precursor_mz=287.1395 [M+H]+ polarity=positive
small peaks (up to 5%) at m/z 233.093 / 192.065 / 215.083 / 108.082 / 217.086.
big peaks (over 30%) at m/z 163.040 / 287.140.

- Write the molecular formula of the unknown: C16H18N2O3
- Translate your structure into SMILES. N#CCCN(CC1CC1)C(=O)c1cccc2c1OCCO2
- MS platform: Bruker timsTOF Pro 2
- Collision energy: 20 eV
- CCS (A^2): 164.2
